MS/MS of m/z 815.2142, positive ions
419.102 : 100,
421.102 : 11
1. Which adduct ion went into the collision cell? [2M+Na]+
2. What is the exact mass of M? 396.1120
3. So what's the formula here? C18H22Cl2N4O2
4. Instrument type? Bruker timsTOF Pro 2
5. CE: stepped 20/40/60 eV
6. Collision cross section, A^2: 268.5
